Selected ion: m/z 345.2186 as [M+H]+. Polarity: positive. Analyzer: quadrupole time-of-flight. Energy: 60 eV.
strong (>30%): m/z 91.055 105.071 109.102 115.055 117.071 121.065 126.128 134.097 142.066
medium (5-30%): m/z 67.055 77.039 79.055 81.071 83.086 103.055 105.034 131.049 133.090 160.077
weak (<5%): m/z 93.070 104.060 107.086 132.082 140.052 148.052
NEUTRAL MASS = 344.2100
PRECURSOR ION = C20H29N2O3+
FRAGMENTS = 142.066 C10H8N+; 126.128 C8H16N+; 121.065 C8H9O+; 117.071 C9H9+; 115.055 C9H7+; 109.102 C8H13+; 105.071 C8H9+; 91.055 C7H7+
DIAGNOSTIC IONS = 77.039 = phenyl
FORMULA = C20H28N2O3
RDBE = 8
GROUPS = ester; methoxy; urea; benzene ring
SMILES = COC(=O)C(C)(CNC(=O)NC1CC12CCCCC2)c1ccccc1
